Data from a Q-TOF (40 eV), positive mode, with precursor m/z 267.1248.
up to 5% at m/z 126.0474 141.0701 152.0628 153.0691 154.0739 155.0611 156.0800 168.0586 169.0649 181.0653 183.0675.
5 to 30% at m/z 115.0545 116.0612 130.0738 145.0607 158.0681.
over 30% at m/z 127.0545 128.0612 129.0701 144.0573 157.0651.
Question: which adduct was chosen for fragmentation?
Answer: [M+H]+
Question: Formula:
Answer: C15H14N4O
Question: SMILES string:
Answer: c12ccccc1cc(OCc1nnnn1C1CC1)cc2
